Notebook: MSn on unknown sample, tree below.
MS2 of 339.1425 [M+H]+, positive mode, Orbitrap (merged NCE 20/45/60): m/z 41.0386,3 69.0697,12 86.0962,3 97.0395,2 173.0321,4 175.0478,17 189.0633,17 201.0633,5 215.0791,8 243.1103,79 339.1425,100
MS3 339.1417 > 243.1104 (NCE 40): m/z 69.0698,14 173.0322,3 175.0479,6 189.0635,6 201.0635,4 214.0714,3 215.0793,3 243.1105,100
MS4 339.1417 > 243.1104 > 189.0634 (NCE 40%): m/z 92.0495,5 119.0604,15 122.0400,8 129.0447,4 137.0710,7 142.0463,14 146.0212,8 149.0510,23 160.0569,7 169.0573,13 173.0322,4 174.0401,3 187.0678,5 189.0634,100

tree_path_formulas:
C16H18F3N4O+ -(C4H4N2O)-> C12H14F3N2+ -(C4H6)-> C8H8F3N2+
FORMULA: C16H17F3N4O
SMILES: FC(F)(F)c1cc(N2CCC(COc3cnccn3)CC2)ccn1
